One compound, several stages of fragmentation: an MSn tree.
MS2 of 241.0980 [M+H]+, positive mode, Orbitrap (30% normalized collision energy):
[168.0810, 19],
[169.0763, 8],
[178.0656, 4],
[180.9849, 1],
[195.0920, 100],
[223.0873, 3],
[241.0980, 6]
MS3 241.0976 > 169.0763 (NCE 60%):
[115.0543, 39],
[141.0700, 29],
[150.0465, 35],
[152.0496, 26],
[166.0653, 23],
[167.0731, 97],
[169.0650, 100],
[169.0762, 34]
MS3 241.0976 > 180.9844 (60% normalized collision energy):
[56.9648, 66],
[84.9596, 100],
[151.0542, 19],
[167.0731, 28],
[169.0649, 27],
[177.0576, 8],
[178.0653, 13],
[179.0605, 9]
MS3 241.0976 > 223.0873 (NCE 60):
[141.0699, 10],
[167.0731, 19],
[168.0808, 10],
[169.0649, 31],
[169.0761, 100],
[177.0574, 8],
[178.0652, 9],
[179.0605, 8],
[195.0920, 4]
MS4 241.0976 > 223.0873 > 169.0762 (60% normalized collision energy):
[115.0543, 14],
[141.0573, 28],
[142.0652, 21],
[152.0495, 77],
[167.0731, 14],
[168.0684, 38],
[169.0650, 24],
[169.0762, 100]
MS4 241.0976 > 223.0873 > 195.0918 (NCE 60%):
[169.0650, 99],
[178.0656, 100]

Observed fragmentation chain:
C14H13N2O2+ -(H2O)-> C14H11N2O+ -(C3H2O)-> C11H9N2+
C14H13N2O2+ -(H2O)-> C14H11N2O+ -(CO)-> C13H11N2+
{"formula": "C14H12N2O2", "smiles": "Nc1ccc(C=Cc2cccc(C(=O)O)n2)cc1"}
